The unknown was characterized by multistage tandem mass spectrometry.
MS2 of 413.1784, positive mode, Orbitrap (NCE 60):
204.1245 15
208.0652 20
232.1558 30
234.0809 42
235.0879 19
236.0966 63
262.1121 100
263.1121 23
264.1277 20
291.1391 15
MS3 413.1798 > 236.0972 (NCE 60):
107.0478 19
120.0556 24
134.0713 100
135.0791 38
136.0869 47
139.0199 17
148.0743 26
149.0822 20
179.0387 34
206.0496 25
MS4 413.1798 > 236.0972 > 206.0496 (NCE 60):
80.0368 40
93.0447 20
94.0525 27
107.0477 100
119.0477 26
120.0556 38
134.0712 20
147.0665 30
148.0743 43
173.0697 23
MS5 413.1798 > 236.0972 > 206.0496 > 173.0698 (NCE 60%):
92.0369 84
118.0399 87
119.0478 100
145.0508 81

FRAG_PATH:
C17H29N6O2S2+ -(C7H15NO2S)-> C10H14N5S+ -(C2H6)-> C8H8N5S+ -(HS)-> C8H7N5+
Adduct: [M+H]+
Formula: C17H28N6O2S2
Class: Organosulfur compounds > Thioethers > Aryl thioethers
Smiles: CCCCS(=O)(=O)N1CCc2c(c(-c3nnc(SCC)n3CC)nn2C)C1
